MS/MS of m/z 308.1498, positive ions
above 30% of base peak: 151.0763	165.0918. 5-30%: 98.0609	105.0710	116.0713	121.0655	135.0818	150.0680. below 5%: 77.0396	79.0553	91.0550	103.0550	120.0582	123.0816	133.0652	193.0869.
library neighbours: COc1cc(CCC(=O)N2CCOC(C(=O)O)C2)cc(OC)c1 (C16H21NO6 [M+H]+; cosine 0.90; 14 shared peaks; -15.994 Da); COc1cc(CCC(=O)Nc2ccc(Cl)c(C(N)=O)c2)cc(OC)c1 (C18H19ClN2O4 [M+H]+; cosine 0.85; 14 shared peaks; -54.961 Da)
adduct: [M+H]+
formula: C16H21NO5
diagnostic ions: 91.0550 = benzyl/tropylium, 77.0396 = phenyl
smiles: COc1cc(CCC(=O)N2CCC(C(=O)O)C2)cc(OC)c1
instrument: Bruker timsTOF Pro 2
collision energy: 40 eV
ccs: 173.7
